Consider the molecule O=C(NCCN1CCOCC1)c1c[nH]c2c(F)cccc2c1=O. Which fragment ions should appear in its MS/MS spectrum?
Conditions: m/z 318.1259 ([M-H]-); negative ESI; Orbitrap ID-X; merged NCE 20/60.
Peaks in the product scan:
161.028(14) C9H4FNO-
162.036(44) C9H5FNO-
175.044(15)
177.023(5)
189.023(5) C10H4FNO2-
217.042(4) C11H6FN2O2-
218.050(3) C11H7FN2O2-
250.039(3)
318.126(100) C16H17FN3O3-
